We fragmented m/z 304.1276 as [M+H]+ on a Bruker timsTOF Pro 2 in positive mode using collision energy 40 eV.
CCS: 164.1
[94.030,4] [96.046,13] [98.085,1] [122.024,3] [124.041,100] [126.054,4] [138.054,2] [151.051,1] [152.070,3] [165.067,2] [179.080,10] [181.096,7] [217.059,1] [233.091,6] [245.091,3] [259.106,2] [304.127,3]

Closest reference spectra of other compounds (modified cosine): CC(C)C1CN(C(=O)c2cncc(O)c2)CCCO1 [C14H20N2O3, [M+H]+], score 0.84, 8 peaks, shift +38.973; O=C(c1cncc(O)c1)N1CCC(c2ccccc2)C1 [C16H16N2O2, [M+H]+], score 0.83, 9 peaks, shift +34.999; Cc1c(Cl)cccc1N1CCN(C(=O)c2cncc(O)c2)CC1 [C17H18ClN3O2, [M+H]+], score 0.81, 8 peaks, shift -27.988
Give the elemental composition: C13H16F3N3O2
Formula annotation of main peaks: 181.096 C7H12F3N2+; 179.080 C7H10F3N2+; 124.041 C6H6NO2+
Compound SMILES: O=C(c1cncc(O)c1)N1CCCN(CC(F)(F)F)CC1
